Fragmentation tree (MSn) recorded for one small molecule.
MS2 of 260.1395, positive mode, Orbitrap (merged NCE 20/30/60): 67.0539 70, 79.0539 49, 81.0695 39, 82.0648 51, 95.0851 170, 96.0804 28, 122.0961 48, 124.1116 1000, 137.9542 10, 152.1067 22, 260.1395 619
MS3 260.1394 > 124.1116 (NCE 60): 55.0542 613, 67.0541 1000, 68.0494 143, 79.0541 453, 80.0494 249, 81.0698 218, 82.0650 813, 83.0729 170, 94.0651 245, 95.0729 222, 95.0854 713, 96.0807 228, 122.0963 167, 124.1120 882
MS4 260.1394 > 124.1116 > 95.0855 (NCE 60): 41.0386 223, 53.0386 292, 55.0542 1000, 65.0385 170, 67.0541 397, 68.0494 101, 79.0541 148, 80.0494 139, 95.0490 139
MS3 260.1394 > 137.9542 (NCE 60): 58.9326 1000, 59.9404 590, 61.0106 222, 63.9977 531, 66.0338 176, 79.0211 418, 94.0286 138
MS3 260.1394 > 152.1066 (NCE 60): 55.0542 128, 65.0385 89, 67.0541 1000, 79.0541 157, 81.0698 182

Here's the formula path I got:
C14H18N3O2+ -(C6H4N2O2)-> C8H14N+ -(CH3N)-> C7H11+
Ion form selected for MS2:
[M+H]+
Based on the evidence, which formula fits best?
C14H17N3O2
Which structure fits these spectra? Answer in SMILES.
c1cc(-c2noc(C34CCCCC3NCC4)n2)co1
